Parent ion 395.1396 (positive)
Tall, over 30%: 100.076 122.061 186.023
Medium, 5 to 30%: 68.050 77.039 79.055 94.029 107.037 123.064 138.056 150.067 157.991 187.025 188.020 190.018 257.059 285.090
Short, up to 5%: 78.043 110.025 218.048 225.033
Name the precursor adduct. [M+H]+. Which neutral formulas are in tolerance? C12H25F2N2O8P (+1.7 ppm), C16H28FN2O2PS2 (+2.4 ppm), C17H22N4O5S (+3.1 ppm), C19H19N6O2P (+4.1 ppm), C12H20F2N8O3S (-6.1 ppm); 157 CHNOPSFCl formulas within 10 ppm. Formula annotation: C17H22N4O5S. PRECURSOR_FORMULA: C17H23N4O5S+. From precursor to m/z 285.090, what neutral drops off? C5H6N2O. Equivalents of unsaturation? 9. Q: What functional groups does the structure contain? methoxy; sulfonamide; pyridine; pyrrolidine. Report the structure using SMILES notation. CCOc1ccc(S(=O)(=O)N2CC(OC)CC2c2nc(C3CC3)no2)cn1. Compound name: 5-{[(2R,4S)-2-(3-cyclopropyl-1,2,4-oxadiazol-5-yl)-4-methoxypyrrolidin-1-yl]sulfonyl}-2-ethoxypyridine. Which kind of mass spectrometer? Bruker timsTOF Pro 2. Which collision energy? 40 eV. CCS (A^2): 188.2.
